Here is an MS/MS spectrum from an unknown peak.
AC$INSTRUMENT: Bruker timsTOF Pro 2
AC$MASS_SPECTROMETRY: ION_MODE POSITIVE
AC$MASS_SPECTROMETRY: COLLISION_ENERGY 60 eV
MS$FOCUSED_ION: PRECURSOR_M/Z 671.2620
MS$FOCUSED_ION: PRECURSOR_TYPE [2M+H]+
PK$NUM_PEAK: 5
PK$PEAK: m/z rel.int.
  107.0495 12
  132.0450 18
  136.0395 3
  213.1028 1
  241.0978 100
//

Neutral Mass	335.1270
Precursor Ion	C38H35N6O6+
Fragments	241.0978 C14H13N2O2+; 136.0395 C7H6NO2+; 132.0450 C8H6NO+
Formula	C19H17N3O3
Rdbe	13
Groups	amide, benzene ring, pyridine
Smiles	O=C(Nc1ccc(Cn2ccccc2=O)cc1)c1cc(C2CC2)on1
Name	5-cyclopropyl-N-{4-[(2-oxo-1,2-dihydropyridin-1-yl)methyl]phenyl}-1,2-oxazole-3-carboxamide
